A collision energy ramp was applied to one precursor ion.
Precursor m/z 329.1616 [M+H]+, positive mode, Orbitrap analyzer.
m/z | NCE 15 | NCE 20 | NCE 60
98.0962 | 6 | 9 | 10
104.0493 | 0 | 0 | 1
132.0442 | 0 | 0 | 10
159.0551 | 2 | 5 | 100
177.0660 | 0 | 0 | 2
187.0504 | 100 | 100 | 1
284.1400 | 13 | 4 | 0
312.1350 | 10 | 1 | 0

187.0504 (C10H7N2O2+) rules the low-energy spectrum, and 159.0551 (C9H7N2O+) rules the high-energy one.
FRAGMENTS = 284.1400 C16H18N3O2+, 187.0504 C10H7N2O2+, 159.0551 C9H7N2O+, 132.0442 C8H6NO+
FORMULA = C17H20N4O3
SMILES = NC(=O)C1(NC(=O)Cn2ncc3ccccc3c2=O)CCCCC1
